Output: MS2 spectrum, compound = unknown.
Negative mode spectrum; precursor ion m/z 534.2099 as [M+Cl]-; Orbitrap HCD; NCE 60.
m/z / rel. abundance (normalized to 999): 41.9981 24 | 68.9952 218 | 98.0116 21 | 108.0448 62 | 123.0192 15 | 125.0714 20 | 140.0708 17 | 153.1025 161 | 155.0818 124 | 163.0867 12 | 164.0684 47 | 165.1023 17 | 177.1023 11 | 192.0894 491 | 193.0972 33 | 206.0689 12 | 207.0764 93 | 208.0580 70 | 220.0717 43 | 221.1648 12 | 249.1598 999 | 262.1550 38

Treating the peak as [M+Cl]- leaves a neutral of 534.2099 - 34.9694 = 499.2405 Da.
Got 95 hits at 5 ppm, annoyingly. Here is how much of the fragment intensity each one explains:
C21H34F5N5OS +0.2 ppm, 96%
C23H32F3N5O4 -0.3 ppm, 100%
C21H37N7O3S2 +1.1 ppm, 91%
C17H33F3N9O3P +1.8 ppm, 100%
C26H31F2N5O3 +2.0 ppm, 90%
Fragment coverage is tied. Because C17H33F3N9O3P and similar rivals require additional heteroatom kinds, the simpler C23H32F3N5O4 is chosen (-0.3 ppm; RDBE 9).
Fragment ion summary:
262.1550 C14H20N3O2-, loss of C9H12ClF3N2O2
249.1598 C14H21N2O2-, loss of C9H11ClF3N3O2
108.0448 C6H6NO-, loss of C17H26ClF3N4O3
68.9952 CF3-, loss of C22H32ClN5O4
Hit: Nirmatrelvir, C23H32F3N5O4, CC(C)(C)C(NC(=O)C(F)(F)F)C(=O)N1CC2C(C1C(=O)NC(C#N)CC1CCNC1=O)C2(C)C
